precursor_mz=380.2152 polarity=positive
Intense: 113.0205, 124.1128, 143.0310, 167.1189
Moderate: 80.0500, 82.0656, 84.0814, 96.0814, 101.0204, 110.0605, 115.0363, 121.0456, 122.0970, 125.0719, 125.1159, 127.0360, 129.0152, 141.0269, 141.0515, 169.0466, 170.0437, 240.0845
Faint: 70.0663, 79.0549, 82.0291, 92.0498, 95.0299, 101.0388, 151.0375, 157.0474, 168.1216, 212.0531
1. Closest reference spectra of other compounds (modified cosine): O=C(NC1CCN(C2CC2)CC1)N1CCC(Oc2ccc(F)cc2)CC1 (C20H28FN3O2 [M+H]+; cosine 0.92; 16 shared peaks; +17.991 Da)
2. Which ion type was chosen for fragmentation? [M+H]+
3. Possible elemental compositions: C17H28F3N3O3 (-0.9 ppm), C20H27F2N3O2 (+2.1 ppm), C19H32ClF2NO2 (-2.7 ppm); 46 CHNOPSFCl formulas within 10 ppm
4. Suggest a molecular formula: C20H27F2N3O2
5. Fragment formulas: 143.0310 C7H5F2O+; 129.0152 C6H3F2O+; 127.0360 C7H5F2+; 124.1128 C8H14N+; 115.0363 C6H5F2+; 113.0205 C6H3F2+; 96.0814 C6H10N+; 82.0656 C5H8N+
6. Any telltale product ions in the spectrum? 84.0814 = tetrahydropyridinium (piperidine type)
7. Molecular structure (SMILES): O=C(NC1CCN(C2CC2)CC1)N1CCC(Oc2ccc(F)cc2F)CC1
8. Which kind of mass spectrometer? Bruker timsTOF Pro 2
9. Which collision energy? 60 eV
10. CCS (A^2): 194.2
